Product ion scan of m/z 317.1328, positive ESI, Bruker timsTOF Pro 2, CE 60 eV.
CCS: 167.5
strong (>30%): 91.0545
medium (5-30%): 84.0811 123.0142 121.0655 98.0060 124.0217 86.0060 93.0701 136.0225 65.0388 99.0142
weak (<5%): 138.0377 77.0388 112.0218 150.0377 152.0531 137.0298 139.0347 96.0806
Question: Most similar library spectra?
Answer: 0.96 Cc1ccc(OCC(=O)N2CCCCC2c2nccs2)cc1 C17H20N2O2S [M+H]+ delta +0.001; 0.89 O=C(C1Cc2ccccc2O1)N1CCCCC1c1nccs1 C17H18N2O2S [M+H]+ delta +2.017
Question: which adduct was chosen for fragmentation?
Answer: [M+H]+
Question: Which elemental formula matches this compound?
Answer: C17H20N2O2S
Question: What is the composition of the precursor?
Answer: C17H21N2O2S+
Question: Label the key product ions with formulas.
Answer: 123.0142 C6H5NS+; 91.0545 C7H7+; 84.0811 C5H10N+
Question: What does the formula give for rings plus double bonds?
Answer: 9
Question: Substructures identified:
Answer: amide; benzene ring; piperidine; thiazole
Question: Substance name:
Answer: 2-(2-methylphenoxy)-1-[2-(1,3-thiazol-2-yl)piperidin-1-yl]ethan-1-one
Question: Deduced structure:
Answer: Cc1ccccc1OCC(=O)N1CCCCC1c1nccs1
